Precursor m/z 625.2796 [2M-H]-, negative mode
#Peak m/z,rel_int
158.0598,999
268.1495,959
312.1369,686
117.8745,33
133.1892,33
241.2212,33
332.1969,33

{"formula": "C17H19N3O3", "fragments": "312.1369 C17H18N3O3-, 158.0598 C10H8NO-", "name": "2-[1-(3-ethyl-1-methyl-1H-pyrazole-5-carbonyl)-2,3-dihydro-1H-indol-3-yl]acetic acid", "smiles": "CCc1cc(C(=O)N2CC(CC(=O)O)c3ccccc32)n(C)n1", "instrument": "Bruker timsTOF Pro 2", "collision_energy": "60 eV", "ccs": "247.5"}
